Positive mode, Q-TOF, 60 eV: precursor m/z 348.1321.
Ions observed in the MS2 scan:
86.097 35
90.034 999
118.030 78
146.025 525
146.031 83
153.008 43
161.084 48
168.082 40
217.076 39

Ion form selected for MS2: [M+Na]+
Elemental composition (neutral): C18H19N3O3
What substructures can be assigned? amide, benzene ring
Identify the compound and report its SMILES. O=C(NC1CC1)c1ccccc1NC(=O)c1noc2c1CCCC2
What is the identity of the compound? N-[2-(cyclopropylcarbamoyl)phenyl]-4,5,6,7-tetrahydro-1,2-benzoxazole-3-carboxamide
